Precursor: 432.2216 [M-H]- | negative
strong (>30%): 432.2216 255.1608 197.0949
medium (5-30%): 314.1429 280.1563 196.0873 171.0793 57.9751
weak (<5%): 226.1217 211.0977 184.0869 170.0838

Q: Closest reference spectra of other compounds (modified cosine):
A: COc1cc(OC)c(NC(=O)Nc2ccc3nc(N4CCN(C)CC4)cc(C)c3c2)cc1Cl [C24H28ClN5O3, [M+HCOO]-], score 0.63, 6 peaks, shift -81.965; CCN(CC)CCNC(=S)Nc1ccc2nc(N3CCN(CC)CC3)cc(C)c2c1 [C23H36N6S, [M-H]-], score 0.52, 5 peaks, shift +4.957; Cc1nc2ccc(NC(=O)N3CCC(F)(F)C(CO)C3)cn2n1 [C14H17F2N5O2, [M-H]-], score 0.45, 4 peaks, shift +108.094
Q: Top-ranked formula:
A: C25H31N5S
Q: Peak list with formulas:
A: 314.1429 C16H20N5S-; 255.1608 C15H19N4-; 197.0949 C12H11N3-; 196.0873 C12H10N3-; 184.0869 C11H10N3-; 171.0793 C10H9N3-; 57.9751 CNS-
Q: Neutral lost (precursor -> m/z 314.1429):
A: C9H10
Q: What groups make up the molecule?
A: tertiary amine; aniline nitrogen; benzene ring; pyridine; piperazine
Q: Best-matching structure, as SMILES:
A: N(CCc1cccc(C)c1)C(=S)Nc1ccc2nc(N3CCN(C)CC3)cc(C)c2c1
Q: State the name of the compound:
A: 3-[4-METHYL-2-(4-METHYLPIPERAZIN-1-YL)QUINOLIN-6-YL]-1-[2-(3-METHYLPHENYL)ETHYL]THIOUREA
Q: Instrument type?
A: Orbitrap ID-X
Q: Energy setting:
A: merged NCE 20/30/60
